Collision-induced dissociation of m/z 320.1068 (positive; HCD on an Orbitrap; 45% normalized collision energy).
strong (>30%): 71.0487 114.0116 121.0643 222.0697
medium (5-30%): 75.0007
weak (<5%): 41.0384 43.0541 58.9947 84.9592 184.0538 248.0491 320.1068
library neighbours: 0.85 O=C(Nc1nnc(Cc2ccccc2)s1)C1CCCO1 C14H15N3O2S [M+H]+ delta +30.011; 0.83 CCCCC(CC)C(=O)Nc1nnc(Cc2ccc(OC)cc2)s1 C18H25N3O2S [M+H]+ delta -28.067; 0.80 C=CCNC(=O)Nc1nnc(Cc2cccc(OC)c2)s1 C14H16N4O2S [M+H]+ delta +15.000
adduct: [M+H]+
candidate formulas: C11H20ClF2NO5 (-0.9 ppm), C15H17N3O3S (+1.4 ppm), C10H12F3N7O2 (-2.9 ppm), C12H21ClF3NOS (+3.4 ppm), C9H18N7O2PS (+4.7 ppm); 31 CHNOPSFCl formulas within 5 ppm
formula: C15H17N3O3S
diagnostic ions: 121.0643 = methoxybenzyl
smiles: COc1ccc(Cc2nnc(NC(=O)C3CCCO3)s2)cc1
name: N-[5-(4-methoxybenzyl)-1,3,4-thiadiazol-2-yl]tetrahydro-2-furancarboxamide
